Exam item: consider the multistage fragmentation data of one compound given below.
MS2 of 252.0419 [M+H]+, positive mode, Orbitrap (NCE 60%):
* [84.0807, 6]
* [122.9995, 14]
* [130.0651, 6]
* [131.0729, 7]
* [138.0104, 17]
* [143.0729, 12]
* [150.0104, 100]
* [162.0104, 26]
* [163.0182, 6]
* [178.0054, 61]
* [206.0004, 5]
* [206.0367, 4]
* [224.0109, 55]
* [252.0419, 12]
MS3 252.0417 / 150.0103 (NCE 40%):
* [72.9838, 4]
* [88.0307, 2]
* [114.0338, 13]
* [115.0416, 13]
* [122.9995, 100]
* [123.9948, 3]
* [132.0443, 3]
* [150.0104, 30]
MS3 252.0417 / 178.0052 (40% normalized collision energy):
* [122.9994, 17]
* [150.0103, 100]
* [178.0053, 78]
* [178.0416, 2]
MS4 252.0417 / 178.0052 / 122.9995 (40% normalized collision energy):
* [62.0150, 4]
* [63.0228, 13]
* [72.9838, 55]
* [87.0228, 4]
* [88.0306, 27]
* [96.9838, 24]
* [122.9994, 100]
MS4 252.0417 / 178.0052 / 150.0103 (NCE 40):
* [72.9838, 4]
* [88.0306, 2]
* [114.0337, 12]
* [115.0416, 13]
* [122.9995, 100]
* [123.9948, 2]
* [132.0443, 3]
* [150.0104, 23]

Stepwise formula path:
C12H11ClNO3+, minus C4H6O3 gives C8H5ClN+
C12H11ClNO3+, minus C3H6O2 gives C9H5ClNO+, minus C2HNO gives C7H4Cl+
C12H11ClNO3+, minus C3H6O2 gives C9H5ClNO+, minus CO gives C8H5ClN+
- Which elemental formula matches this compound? C12H10ClNO3
- Structure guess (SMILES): CCn1cc(C(=O)O)c(=O)c2cc(Cl)ccc21
